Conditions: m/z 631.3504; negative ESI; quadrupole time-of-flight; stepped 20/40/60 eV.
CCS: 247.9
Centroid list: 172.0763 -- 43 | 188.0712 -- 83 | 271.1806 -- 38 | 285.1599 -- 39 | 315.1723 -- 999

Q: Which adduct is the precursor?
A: [2M-H]-
Q: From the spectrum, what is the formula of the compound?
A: C18H24N2O3
Q: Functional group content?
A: carboxylic acid; amide; aniline nitrogen; benzene ring; piperidine
Q: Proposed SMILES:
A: CC1CCN(C(=O)CN2CC(CC(=O)O)c3ccccc32)CC1
